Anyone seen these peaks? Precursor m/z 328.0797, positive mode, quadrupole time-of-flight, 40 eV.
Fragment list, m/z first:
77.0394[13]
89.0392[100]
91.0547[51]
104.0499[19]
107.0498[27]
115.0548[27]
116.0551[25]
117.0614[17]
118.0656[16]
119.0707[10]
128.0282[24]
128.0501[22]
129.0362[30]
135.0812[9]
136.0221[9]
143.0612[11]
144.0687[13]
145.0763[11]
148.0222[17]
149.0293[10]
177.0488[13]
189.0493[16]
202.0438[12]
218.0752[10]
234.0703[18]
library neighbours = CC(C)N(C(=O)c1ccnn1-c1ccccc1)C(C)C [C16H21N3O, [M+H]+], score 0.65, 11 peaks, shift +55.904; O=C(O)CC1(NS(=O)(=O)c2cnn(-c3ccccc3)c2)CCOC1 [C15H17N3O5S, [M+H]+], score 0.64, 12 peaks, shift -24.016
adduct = [M+H]+
neutral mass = 327.0711
formula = C13H17N3O3S2
diagnostic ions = 91.0547 = benzyl/tropylium; 77.0394 = phenyl
smiles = CCOCc1cccc(S(=O)(=O)N(C)c2nnc(C)s2)c1
